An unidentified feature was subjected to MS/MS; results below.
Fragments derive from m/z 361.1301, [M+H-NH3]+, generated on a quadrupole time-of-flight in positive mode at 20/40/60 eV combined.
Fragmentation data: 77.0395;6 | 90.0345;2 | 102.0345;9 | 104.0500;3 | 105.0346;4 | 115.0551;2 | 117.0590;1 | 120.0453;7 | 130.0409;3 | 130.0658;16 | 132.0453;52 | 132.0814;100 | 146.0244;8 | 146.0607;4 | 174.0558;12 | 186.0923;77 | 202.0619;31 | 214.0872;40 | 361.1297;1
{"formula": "C20H19N5O3", "smiles": "NC(=O)C1Cc2ccccc2CN1C(=O)CCn1nnc2ccccc2c1=O"}
